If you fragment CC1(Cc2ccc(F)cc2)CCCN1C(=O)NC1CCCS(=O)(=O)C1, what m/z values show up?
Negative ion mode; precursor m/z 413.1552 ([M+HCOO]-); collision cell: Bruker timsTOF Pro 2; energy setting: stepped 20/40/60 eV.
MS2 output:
367.151, 1.00 [C18H24FN2O3S-]
235.126, 0.32 [C13H16FN2O-]
131.017, 0.09 [C5H7O2S-]
93.002, 0.03 [C2H5O2S-]
Ion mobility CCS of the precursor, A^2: 198.5
